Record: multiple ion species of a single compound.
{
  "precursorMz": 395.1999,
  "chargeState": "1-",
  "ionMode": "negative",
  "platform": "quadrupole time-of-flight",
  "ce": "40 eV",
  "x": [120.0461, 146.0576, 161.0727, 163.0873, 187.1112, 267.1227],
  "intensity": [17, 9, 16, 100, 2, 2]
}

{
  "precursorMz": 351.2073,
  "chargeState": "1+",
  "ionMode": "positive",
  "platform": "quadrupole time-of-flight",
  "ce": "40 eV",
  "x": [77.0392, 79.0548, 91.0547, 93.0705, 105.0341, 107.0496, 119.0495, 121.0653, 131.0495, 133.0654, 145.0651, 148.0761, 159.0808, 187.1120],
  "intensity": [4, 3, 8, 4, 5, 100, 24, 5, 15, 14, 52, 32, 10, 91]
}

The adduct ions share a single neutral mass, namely 350.2017 from 395.1999 as [M+HCOO]-, 350.2000 from 351.2073 as [M+H]+.
From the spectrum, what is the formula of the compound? C22H26N2O2. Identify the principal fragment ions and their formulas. from the [M+HCOO]- precursor, 163.0873 C9H11N2O-; 161.0727 C9H9N2O-; 120.0461 C7H6NO-. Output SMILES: O=C(NCCNC1CC2(CCCC2)Oc2ccccc21)c1ccccc1.
